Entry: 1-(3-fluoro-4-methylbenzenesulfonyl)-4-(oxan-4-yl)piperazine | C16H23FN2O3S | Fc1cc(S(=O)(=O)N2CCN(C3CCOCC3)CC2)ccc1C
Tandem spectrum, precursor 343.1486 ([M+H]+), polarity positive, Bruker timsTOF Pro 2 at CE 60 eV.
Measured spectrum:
#mz  Int. [%]  label
84.0814  68  C5H10N+
85.0770  100  C4H9N2+
97.0764  44  C5H9N2+
109.0453  27  C7H6F+
114.0917  54  C6H12NO+
125.1079  30  C7H13N2+
126.0923  22  C7H12NO+
128.1075  47  C7H14NO+
